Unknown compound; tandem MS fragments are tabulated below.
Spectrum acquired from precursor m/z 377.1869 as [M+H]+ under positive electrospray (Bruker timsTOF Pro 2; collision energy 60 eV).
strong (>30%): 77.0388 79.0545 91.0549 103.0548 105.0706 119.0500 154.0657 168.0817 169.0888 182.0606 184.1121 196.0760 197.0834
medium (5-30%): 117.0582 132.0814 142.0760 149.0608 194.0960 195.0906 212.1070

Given [M+H]+, one obtains M = 377.1869 - 1.0073 = 376.1796 Da.
At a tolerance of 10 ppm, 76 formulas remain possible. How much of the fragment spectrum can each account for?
C20H25FN2O4 -0.6 ppm, 97%
C16H24N8OS +0.7 ppm, 100%
C23H24N2O3 +2.5 ppm, 97%
C18H25ClN6O +4.7 ppm, 97%
Rather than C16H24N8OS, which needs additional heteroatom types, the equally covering C23H24N2O3 is selected (+2.5 ppm, RDBE 13).
Peak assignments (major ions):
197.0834 C13H11NO+, loss of C10H14NO2
169.0888 C12H11N+, loss of C11H14NO3
105.0706 C8H9+, loss of C15H16N2O3
91.0549 C7H7+, loss of C16H18N2O3; benzyl/tropylium
77.0388 C6H5+, loss of C17H20N2O3; phenyl
Taken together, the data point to N-{[6-(2,5-dimethylphenoxy)pyridin-3-yl]methyl}-2-(methoxymethyl)benzamide (C23H24N2O3; COCc1ccccc1C(=O)NCc1ccc(Oc2cc(C)ccc2C)nc1).
